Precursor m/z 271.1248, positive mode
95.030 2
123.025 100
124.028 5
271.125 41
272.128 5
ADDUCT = [M+H]+
NEUTRAL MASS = 270.1168
CANDIDATE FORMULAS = C18H19Cl (0.0 ppm), C16H15FN2O (+2.5 ppm), C9H23N2O3PS (+3.0 ppm), C11H21F2O3P (-7.8 ppm), C12H21ClF2O2 (-8.5 ppm); 24 CHNOPSFCl formulas within 10 ppm
FORMULA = C16H15FN2O
FRAGMENTS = 123.025 C7H4FO+
SMILES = O=C(c1ccccc1F)N(Cc1ccccn1)C1CC1
INSTRUMENT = Bruker timsTOF Pro 2
COLLISION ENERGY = 20 eV
CCS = 157.2
